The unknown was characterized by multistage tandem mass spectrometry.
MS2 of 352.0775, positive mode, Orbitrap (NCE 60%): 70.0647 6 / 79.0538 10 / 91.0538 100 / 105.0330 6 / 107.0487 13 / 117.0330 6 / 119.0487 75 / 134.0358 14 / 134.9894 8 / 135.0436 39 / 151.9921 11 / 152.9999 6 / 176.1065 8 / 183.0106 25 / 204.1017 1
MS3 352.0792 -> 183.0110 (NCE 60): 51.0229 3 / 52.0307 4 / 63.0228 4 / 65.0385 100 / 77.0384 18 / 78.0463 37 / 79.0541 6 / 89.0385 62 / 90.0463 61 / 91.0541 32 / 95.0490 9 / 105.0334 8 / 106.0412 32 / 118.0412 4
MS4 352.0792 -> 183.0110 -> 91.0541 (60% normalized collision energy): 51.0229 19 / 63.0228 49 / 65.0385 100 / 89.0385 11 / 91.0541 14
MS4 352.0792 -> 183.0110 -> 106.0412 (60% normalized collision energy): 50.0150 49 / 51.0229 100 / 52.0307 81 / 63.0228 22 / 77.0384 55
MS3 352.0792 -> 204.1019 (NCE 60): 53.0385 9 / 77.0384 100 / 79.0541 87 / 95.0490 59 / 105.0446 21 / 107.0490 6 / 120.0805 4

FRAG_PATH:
C15H18N3O3S2+ -(C7H11N3S)-> C8H7O3S+ -(CO3S)-> C7H7+
- Anyone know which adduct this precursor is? [M+H]+
- Proposed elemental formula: C15H17N3O3S2
- Structure, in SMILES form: C(=O)(Nc1nccs1)c1ccc(C)c(S(=O)(=O)N2CCCC2)c1
- Which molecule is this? 4-methyl-3-(1-pyrrolidinylsulfonyl)-N-(1,3-thiazol-2-yl)benzamide
